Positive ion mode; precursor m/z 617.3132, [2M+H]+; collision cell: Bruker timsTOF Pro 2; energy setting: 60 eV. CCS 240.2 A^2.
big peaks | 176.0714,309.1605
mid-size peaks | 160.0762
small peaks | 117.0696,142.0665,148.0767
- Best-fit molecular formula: C19H20N2O2
- Best-matching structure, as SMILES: CC(=O)Nc1cc(C(=O)N2CCc3ccccc3C2)ccc1C
- Identity: N-[2-methyl-5-(1,2,3,4-tetrahydroisoquinoline-2-carbonyl)phenyl]acetamide
